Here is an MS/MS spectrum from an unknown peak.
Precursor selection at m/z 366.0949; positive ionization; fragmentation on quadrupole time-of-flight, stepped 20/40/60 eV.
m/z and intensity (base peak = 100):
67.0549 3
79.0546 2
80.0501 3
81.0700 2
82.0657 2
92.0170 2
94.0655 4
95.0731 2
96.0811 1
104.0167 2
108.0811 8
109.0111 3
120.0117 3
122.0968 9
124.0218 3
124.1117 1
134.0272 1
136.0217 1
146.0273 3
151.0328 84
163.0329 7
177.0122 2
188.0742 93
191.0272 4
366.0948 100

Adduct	[M+H]+
Precursor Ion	C16H20N3O3S2+
Fragments	191.0272 C9H7N2OS+, 188.0742 C8H14NO2S+, 163.0329 C8H7N2S+, 151.0328 C7H7N2S+, 122.0968 C8H12N+, 109.0111 C6H5S+, 108.0811 C7H10N+, 94.0655 C6H8N+
Formula	C16H19N3O3S2
Rdbe	9
Groups	amide; tertiary amine; benzene ring; thiazole
Smiles	O=C(CN1CCS(=O)(=O)CC1C1CC1)Nc1nc2ccccc2s1
